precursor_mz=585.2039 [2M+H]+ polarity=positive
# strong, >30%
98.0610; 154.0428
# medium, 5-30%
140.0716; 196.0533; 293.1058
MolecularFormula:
C15H17ClN2O2
Which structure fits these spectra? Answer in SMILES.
O=C1CCCC(CC(=O)N2CCc3ccc(Cl)cc32)N1
Which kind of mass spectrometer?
Bruker timsTOF Pro 2
CE:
60 eV
Collision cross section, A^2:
218.8
